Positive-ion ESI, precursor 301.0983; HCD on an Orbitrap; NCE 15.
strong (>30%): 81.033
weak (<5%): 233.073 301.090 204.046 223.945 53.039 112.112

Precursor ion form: [M+H]+. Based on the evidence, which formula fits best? C16H13FN2O3. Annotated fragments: 233.073 C12H10FN2O2+; 81.033 C5H5O+. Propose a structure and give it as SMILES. c1coc(CNC(=O)Cc2cc(-c3ccc(F)cc3)on2)c1.
